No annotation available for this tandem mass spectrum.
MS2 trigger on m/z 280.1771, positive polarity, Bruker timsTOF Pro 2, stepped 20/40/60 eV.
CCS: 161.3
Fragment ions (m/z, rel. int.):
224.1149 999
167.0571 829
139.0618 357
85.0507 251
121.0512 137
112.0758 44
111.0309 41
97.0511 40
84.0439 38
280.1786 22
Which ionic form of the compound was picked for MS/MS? [M+H]+. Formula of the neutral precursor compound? C13H21N5O2. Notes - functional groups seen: amide; lactam. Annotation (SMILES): CCN1CC(C(=O)Nc2ncnn2C(C)(C)C)CC1=O.
